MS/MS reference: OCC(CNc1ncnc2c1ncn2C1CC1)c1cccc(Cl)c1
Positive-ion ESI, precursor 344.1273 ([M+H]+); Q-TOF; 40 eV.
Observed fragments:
mz	Abund %	ion
103.0543	4	C8H7+
115.0544	21	C9H7+
116.0621	22	C9H8+
125.0156	94	C7H6Cl+
136.0622	24	C5H6N5+
139.0310	6	C8H8Cl+
148.0628	17
151.0314	32	C9H8Cl+
159.0668	7	C8H7N4+
160.0649	8
174.0774	6	C8H8N5+
176.0936	95	C8H10N5+
188.0936	100	C9H10N5+
200.0932	22	C10H10N5+
270.0552	4	C13H9ClN5+
326.1168	21	C17H17ClN5+
344.1270	8	C17H19ClN5O+
Collision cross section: 182.2
